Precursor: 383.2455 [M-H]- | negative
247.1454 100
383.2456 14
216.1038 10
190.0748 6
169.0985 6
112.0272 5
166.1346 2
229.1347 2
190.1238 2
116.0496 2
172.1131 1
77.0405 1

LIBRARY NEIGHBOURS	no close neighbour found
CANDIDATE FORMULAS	C22H32N4O2 (+0.7 ppm), C17H35F3N4S (-1.8 ppm), C20H37N2O3P (-3.7 ppm), C21H37ClN2O2 (-4.1 ppm); 38 CHNOPSFCl formulas within 10 ppm
FORMULA	C22H32N4O2
FRAGMENTS	247.1454 C14H19N2O2-; 216.1038 C13H14NO2-; 190.0748 C10H10N2O2-; 169.0985 C8H13N2O2-
SMILES	CCC(C)C(NC(=O)c1ccccc1)C(=O)N(C)Cc1cc(C(C)(C)C)[nH]n1
NAME	N-[(5-tert-butyl-1H-pyrazol-3-yl)methyl]-N,3-dimethyl-2-(phenylformamido)pentanamide
INSTRUMENT	Bruker timsTOF Pro 2
COLLISION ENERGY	20/40/60 eV combined
CCS	200.2
